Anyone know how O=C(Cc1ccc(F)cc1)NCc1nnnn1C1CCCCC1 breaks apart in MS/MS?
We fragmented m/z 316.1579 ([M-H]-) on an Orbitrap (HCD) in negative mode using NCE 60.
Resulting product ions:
123.0920 100
121.0763 4
109.0453 4
98.0465 21
42.0093 57
41.0140 15
